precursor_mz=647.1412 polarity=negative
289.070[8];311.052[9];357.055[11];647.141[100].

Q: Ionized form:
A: [M-H]-
Q: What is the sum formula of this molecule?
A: C29H34Cl2N6O3S2
Q: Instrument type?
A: Orbitrap ID-X
Q: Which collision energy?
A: NCE 20%
